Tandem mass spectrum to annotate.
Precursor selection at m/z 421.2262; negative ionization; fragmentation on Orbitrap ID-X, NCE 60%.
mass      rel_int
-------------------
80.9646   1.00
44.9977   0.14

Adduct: [M-H]-
Formula: C20H38O7S
Name: Docusate
Smiles: CCCCC(CC)COC(=O)CC(C(=O)OCC(CC)CCCC)S(=O)(=O)O
